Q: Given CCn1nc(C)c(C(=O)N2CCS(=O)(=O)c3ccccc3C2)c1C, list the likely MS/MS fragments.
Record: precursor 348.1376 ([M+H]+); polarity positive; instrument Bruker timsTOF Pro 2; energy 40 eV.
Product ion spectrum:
91.0549:16[C7H7+] 95.0611:2[C5H7N2+] 109.0114:16[C6H5S+] 122.0484:4[C6H6N2O+] 123.0562:53[C6H7N2O+] 137.0062:32[C7H5OS+] 151.0873:100[C8H11N2O+] 155.0170:57[C7H7O2S+] 224.0386:33[C10H10NO3S+] 348.1384:34[C17H22N3O3S+]
